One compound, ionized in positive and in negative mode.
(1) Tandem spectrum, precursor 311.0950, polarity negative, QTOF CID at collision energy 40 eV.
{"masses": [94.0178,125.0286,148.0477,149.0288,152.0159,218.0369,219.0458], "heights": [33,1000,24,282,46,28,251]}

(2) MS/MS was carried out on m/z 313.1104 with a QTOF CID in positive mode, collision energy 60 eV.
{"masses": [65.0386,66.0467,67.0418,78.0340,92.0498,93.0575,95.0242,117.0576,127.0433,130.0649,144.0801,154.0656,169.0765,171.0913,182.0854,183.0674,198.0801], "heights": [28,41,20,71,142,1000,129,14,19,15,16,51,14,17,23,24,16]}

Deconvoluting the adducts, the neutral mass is 312.1023 from 311.0950 as [M-H]-; 312.1031 from 313.1104 as [M+H]+.
{"formula": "C16H13FN4O2", "fragments": "from the [M+H]+ precursor, 154.0656 C11H8N+, 95.0242 C4H3N2O+, 92.0498 C6H6N+, 78.0340 C5H4N+", "smiles": "O=C(Nc1ccc(OCc2ccccn2)c(F)c1)c1cc[nH]n1"}
